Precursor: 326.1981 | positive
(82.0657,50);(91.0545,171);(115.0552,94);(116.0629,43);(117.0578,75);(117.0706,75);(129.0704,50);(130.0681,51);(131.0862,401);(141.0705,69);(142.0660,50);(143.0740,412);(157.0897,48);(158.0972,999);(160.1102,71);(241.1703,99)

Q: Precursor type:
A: [M+H]+
Q: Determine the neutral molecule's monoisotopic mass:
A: 325.1903
Q: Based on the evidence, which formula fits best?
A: C18H23N5O
Q: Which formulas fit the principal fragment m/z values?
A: 241.1703 C16H21N2+, 158.0972 C11H12N+, 143.0740 C10H9N+, 131.0862 C10H11+, 117.0706 C9H9+, 117.0578 C8H7N+, 115.0552 C9H7+, 91.0545 C7H7+
Q: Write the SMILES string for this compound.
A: CC(C)(C#N)c1ccccc1CN1CCC(O)(Cn2ccnn2)C1
Q: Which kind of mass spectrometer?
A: Bruker timsTOF Pro 2
Q: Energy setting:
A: 40 eV
Q: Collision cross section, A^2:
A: 172.8
